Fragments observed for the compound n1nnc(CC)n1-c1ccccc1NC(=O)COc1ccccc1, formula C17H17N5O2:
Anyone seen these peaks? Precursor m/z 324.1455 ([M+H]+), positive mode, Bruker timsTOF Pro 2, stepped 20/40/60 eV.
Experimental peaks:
77.040 751
79.055 156
92.050 89
107.050 394
119.061 500
133.066 104
145.075 151
146.073 434
159.085 207
160.089 374
161.095 569
172.088 308
174.103 999
184.088 97
185.095 80
202.098 90
278.130 169
324.146 118
